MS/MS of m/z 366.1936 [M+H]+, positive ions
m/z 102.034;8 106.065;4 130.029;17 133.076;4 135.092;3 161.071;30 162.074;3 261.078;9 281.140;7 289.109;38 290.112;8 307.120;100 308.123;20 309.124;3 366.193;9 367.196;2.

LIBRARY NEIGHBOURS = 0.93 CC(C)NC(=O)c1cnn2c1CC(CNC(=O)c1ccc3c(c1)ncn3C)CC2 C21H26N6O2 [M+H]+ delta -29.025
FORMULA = C20H23N5O2
PRECURSOR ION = C20H24N5O2+
SMILES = CC(C)NC(=O)c1cnn2c1CC(CNC(=O)c1ccc(C#N)cc1)CC2
INSTRUMENT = Bruker timsTOF Pro 2
COLLISION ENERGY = 20/40/60 eV combined
CCS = 193.9
